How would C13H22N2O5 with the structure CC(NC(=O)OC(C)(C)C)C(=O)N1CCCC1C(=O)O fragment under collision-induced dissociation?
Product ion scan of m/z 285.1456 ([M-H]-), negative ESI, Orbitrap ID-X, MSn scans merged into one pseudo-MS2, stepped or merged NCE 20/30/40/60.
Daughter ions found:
[[41.998,13%]|[98.025,15%]|[114.056,7%]|[123.056,7%]|[152.059,5%]|[167.082,100%]|[211.071,25%]|[285.145,6%]]
